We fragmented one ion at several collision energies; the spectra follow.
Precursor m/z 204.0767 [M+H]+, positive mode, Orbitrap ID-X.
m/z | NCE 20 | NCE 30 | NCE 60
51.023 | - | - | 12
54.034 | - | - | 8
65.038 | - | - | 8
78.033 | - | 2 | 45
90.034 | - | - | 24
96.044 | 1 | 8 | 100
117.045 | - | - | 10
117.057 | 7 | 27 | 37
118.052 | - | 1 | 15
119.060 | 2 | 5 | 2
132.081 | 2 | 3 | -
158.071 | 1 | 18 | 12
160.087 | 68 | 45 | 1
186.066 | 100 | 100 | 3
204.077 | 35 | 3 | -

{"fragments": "186.066 C10H8N3O+, 160.087 C9H10N3+, 158.071 C9H8N3+, 78.033 C5H4N+", "formula": "C10H9N3O2", "smiles": "Cc1cc(C(=O)O)nn1-c1ccccn1"}
